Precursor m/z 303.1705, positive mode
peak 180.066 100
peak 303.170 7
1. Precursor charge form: [M+H]+
2. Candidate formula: C17H22N2O3
3. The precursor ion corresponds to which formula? C17H23N2O3+
4. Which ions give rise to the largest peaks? 180.066 C9H10NO3+
5. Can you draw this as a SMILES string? C12C=CC(C1)C(CNC(=O)Cn1cc(OC)c(=O)cc1C)C2
6. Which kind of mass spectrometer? Orbitrap ID-X
7. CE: 20% (normalized)
